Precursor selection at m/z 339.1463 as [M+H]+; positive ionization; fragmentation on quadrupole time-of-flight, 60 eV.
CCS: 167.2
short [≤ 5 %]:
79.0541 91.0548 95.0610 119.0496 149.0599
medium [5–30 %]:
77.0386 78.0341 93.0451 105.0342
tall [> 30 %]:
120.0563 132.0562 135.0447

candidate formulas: C18H18N4O3 (+3.4 ppm), C9H23N8O2PS (-3.6 ppm), C10H22N6O5S (+5.3 ppm); 52 CHNOPSFCl formulas within 10 ppm
formula: C18H18N4O3
fragments: 135.0447 C8H7O2+, 132.0562 C7H6N3+, 120.0563 C6H6N3+, 105.0342 C7H5O+, 91.0548 C7H7+, 79.0541 C6H7+, 78.0341 C5H4N+, 77.0386 C6H5+
rdbe: 12
smiles: CN(Cc1nnc2ccccn12)C(=O)CCc1ccc2c(c1)OCO2
